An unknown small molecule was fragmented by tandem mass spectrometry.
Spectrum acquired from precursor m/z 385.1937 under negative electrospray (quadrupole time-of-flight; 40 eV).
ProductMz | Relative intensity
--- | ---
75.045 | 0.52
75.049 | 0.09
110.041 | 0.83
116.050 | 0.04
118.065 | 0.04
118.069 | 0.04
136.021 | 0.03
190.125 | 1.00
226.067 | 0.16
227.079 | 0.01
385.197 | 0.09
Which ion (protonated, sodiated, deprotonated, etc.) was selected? [M-H]-. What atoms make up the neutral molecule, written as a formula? C22H27FN2O3. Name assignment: N-(4-fluorophenyl)-2-[4-(3-hydroxypropoxy)piperidin-1-yl]-2-phenylacetamide. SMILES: O=C(Nc1ccc(F)cc1)C(c1ccccc1)N1CCC(OCCCO)CC1.
